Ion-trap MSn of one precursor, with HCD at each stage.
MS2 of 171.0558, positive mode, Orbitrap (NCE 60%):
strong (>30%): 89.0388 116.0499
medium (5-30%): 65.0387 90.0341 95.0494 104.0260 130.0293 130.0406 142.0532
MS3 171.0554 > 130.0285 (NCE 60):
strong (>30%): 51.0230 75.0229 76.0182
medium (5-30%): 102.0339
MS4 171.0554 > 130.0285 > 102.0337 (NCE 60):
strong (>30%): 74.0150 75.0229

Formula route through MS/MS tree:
C10H7N2O+ -(C2H3N)-> C8H4NO+ -(CO)-> C7H4N+
adduct: [M+H-H2O]+
formula: C10H8N2O2
smiles: O=C(O)c1ccccc1-n1cccn1
name: 2-(1H-pyrazol-1-yl)benzoic acid
